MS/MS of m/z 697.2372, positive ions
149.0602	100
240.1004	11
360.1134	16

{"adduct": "[2M+Na]+", "neutral_mass": "337.1238", "formula": "C16H17F2N3O3", "fragments": "149.0602 C9H9O2+", "groups": "amide, methoxy, benzene ring", "smiles": "COc1cc(C)ccc1C(=O)NC1(c2noc(C(F)F)n2)CCC1", "instrument": "Bruker timsTOF Pro 2", "collision_energy": "60 eV", "ccs": "255.7"}
